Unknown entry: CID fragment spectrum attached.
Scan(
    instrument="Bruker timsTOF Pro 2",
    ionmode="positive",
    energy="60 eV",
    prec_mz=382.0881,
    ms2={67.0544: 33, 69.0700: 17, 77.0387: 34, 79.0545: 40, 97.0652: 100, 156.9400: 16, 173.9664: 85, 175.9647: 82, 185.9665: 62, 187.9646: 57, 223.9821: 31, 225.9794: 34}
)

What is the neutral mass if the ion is [M+H]+? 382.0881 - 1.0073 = 381.0808 Da.
The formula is C15H20BrN5O2 (+2.1 ppm, RDBE 8).
Identify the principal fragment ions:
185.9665 C5H5BrN3+, loss of C10H16N2O2
173.9664 C4H5BrN3+, loss of C11H16N2O2
97.0652 C6H9O+, loss of C9H12BrN5O
79.0545 C6H7+, loss of C9H14BrN5O2
77.0387 C6H5+, loss of C9H16BrN5O2
Proposed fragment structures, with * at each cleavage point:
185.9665 *C(*)Nc1ncc(Br)cn1
173.9664 *Nc1ncc(Br)cn1
97.0652 *C(*)C1CCOCC1
It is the C15H20BrN5O2 compound drawn as CC(C)c1noc(C(Nc2ncc(Br)cn2)C2CCOCC2)n1.
